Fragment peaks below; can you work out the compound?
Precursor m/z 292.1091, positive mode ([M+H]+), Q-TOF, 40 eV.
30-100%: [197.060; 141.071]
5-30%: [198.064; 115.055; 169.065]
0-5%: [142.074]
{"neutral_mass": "291.1008", "precursor_ion": "C17H14N3O2+", "fragments": "197.060 C13H9O2+, 169.065 C12H9O+, 141.071 C11H9+", "formula": "C17H13N3O2", "rdbe": "13", "groups": "amide; benzene ring; pyrimidine", "smiles": "O=C(Nc1ncccn1)c1ccc(Oc2ccccc2)cc1"}
